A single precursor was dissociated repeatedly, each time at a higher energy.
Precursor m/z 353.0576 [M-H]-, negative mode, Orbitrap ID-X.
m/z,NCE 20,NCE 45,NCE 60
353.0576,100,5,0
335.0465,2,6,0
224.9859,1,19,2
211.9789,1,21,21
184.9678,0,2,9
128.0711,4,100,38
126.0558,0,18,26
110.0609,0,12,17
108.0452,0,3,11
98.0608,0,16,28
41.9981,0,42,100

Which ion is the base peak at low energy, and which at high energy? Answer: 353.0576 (C15H15Cl2N4O2-) and 41.9981 (CNO-), respectively.
fragments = 211.9789 C8H4Cl2N3-, 128.0711 C6H10NO2-, 126.0558 C6H8NO2-, 110.0609 C6H8NO-, 108.0452 C6H6NO-, 98.0608 C5H8NO-, 41.9981 CNO-
formula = C15H16Cl2N4O2
smiles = NC(=O)C1(CNc2cnc3cc(Cl)c(Cl)cc3n2)CCOCC1
name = 4-{[(6,7-dichloroquinoxalin-2-yl)amino]methyl}oxane-4-carboxamide
